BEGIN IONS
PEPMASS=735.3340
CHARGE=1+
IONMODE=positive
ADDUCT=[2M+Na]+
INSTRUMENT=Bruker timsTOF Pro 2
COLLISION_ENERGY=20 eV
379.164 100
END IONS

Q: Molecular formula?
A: C20H24N2O4
Q: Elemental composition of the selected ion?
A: C40H48N4NaO8+
